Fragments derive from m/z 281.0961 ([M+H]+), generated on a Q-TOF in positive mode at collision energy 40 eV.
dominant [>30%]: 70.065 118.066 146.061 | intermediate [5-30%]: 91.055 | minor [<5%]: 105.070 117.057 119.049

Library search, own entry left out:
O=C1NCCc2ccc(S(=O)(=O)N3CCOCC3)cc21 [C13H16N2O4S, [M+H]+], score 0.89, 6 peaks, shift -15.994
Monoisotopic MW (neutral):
280.0882
Formula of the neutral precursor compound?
C13H16N2O3S
Substructure-indicative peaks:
91.055 = benzyl/tropylium, 70.065 = pyrrolinium (proline/pyrrolidine immonium)
Substructures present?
lactam; sulfonamide; benzene ring; pyrrolidine
Proposed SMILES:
O=C1NCCc2ccc(S(=O)(=O)N3CCCC3)cc21
